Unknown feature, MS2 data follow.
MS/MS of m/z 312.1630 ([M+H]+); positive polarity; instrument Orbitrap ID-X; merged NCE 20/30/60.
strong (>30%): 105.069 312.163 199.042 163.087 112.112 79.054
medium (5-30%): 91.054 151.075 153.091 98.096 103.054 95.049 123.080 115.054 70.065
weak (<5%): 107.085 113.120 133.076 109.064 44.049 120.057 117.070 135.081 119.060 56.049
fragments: 199.042 C9H11O3S+; 112.112 C7H14N+; 105.069 C8H9+
formula: C16H25NO3S
smiles: O(C)c1c(C)cc(S(=O)(=O)N2CC(C)CC(C)C2)cc1C
name: 1-[(4-methoxy-3,5-dimethylphenyl)sulfonyl]-3,5-dimethylpiperidine
